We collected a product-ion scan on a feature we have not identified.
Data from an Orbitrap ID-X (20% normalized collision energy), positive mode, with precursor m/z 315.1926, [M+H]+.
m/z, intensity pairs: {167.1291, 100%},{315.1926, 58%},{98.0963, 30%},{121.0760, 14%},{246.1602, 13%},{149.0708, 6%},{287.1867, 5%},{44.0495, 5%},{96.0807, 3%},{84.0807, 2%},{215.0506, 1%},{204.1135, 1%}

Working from [M+H]+: M = 315.1926 - 1.0073 = 314.1853 Da.
Note: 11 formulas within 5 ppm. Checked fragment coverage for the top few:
C16H22N6O -0.6 ppm, 99%
C16H30N2S2 +0.9 ppm, 32%
C13H23FN6O2 -4.2 ppm, 99%
Fragment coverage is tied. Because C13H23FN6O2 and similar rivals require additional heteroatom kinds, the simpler C16H22N6O is chosen (-0.6 ppm; RDBE 9).
Assign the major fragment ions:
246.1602 C14H20N3O+, loss of C2H3N3
167.1291 C8H15N4+, loss of C8H8N2O
149.0708 C8H9N2O+, loss of C8H14N4
121.0760 C7H9N2+, loss of C9H14N4O
98.0963 C6H12N+, loss of C10H11N5O
44.0495 C2H6N+, loss of C14H17N5O
Interpreted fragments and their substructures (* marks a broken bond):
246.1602 *CC1CCCN(C(=O)C2CCc3cn[nH]c3C2)C1
167.1291 *N1CCCC(Cn2ccnn2)C1
149.0708 *C(=O)C1CCc2cn[nH]c2C1
121.0760 *C1CCc2cn[nH]c2C1
It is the C16H22N6O compound drawn as O=C(C1CCc2cn[nH]c2C1)N1CCCC(Cn2ccnn2)C1.
